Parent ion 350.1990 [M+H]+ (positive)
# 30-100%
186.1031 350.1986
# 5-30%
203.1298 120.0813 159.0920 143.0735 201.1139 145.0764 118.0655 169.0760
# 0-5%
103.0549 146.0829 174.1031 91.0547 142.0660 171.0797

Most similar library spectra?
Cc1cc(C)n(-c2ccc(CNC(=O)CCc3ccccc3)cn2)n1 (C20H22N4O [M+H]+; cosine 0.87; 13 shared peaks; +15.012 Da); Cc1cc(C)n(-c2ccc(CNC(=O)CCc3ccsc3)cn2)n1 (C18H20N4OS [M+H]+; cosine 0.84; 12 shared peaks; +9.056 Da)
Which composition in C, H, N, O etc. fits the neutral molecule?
C20H23N5O
Formula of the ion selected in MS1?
C20H24N5O+
Identify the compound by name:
2-amino-N-{[6-(3,5-dimethyl-1H-pyrazol-1-yl)pyridin-3-yl]methyl}-3-phenylpropanamide
Write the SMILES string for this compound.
c1(CNC(=O)C(N)Cc2ccccc2)ccc(-n2nc(C)cc2C)nc1
Which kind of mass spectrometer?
Bruker timsTOF Pro 2
CE:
20/40/60 eV combined
